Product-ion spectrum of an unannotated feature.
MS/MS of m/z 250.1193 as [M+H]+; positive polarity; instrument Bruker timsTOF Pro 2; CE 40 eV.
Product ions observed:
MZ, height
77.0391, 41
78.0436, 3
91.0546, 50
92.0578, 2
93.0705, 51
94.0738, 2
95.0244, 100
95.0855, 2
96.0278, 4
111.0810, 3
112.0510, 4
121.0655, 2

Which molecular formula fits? C12H15N3O3. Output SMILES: O=C(NC1CC2CC(C(=O)O)CC21)c1ccn[nH]1.
